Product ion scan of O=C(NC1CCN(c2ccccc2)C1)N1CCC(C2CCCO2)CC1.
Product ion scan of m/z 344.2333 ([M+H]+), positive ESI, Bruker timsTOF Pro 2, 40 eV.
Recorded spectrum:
  93.071|20
  95.086|26
  96.082|28
  104.050|38
  109.102|26
  118.066|22
  138.129|246
  144.081|114
  146.097|560
  154.123|21
  156.139|401
  161.072|157
  182.118|40
  189.103|999
Collision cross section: 191.0
